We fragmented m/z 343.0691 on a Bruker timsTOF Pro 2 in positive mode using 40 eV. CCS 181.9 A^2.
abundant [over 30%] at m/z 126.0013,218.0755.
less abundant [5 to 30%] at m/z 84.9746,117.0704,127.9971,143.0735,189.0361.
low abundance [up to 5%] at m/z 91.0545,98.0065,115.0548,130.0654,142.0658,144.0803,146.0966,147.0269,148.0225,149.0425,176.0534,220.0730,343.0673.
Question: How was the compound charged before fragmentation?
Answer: [M+H]+
Question: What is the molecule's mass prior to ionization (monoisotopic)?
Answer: 342.0609
Question: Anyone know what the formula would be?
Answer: C16H14N4OS2
Question: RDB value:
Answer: 12
Question: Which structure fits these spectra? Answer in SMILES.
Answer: Cc1nscc1C(=O)Nc1nnc(C2(c3ccccc3)CC2)s1
